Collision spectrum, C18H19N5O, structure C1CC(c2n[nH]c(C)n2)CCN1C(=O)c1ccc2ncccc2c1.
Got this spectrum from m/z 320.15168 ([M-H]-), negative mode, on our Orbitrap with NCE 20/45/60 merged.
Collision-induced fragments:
41.99799:161 121.06380:58 136.08716:527 148.08714:96 171.05545:102 320.15145:999
